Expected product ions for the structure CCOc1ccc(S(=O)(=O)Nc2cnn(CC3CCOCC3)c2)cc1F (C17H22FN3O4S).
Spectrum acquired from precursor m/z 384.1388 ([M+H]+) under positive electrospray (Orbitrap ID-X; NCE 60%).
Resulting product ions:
41.038	10
43.018	32
53.002	5
53.038	5
55.054	15
57.033	29
67.054	35
69.070	100
79.054	41
81.070	60
82.040	13
82.065	7
83.048	10
96.055	20
97.064	87
99.080	80
126.091	11
158.991	17
181.121	9
187.022	6
